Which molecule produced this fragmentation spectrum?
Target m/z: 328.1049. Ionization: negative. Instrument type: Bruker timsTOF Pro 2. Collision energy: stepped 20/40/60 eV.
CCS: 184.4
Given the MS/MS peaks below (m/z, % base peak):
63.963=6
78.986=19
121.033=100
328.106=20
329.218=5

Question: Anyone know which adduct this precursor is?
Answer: [M-H]-
Question: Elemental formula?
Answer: C15H23NO3S2
Question: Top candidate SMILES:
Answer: CC(C)(C(=O)NCc1cc2c(s1)CCCCC2)S(C)(=O)=O
